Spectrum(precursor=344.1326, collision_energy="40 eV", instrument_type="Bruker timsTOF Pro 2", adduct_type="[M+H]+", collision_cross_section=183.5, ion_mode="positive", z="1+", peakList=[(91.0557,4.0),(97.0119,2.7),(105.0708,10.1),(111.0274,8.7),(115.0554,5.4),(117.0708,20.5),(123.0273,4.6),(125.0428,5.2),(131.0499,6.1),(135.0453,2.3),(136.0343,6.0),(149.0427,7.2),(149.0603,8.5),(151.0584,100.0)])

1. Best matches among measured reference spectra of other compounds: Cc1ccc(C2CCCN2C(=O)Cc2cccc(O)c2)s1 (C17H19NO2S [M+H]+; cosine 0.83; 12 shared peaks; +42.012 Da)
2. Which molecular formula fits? C19H21NO3S
3. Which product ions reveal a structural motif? 91.0557 = benzyl/tropylium
4. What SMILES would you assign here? Cc1ccc(C2CCCN2C(=O)CCc2ccc(C(=O)O)cc2)s1
